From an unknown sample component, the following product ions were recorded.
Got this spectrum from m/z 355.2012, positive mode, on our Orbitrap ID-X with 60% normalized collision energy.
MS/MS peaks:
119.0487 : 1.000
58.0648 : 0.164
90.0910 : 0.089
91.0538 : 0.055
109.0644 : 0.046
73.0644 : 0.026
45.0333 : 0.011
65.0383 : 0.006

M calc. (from [M+H]+): 355.2012 - 1.0073 = 354.1939 Da
Accurate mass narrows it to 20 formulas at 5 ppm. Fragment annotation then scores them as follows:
C21H26N2O3 -1.2 ppm, 100%
C16H27ClN6O +1.2 ppm, 100%
C15H27N6O2P +1.7 ppm, 100%
Tied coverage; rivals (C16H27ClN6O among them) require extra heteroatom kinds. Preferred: C21H26N2O3, -1.2 ppm, RDBE 10.
How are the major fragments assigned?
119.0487 C8H7O+, loss of C13H20N2O2
91.0538 C7H7+, loss of C14H20N2O3; benzyl/tropylium
90.0910 C4H12NO+, loss of C17H15NO2
58.0648 C3H8N+, loss of C18H19NO3
Compound: COCCCNC(=O)C(Cc1ccccc1)NC(=O)c1ccc(C)cc1; Formula: C21H26N2O3
